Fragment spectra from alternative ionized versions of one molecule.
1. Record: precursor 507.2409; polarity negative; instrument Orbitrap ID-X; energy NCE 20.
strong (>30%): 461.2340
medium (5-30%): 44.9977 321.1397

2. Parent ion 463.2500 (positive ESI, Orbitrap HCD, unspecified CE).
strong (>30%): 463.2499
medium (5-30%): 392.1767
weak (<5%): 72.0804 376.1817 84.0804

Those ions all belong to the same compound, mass 462.2427 from 507.2409 as [M+HCOO]-; 462.2427 from 463.2500 as [M+H]+.
1. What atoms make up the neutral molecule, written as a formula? C27H31FN4O2
2. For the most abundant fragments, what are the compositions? from the [M+HCOO]- precursor, 461.2340 C27H30FN4O2-
3. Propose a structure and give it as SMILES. O=C(NCCN1CCCC1)c1cc(-c2ccc(CN3CCOCC3)cc2)nc2ccc(F)cc12
